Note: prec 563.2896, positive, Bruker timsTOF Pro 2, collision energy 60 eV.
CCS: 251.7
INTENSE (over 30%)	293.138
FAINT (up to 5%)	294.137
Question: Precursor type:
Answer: [2M+Na]+
Question: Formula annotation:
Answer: C15H18N4O
Question: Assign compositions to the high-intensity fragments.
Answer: 293.138 C15H18N4NaO+
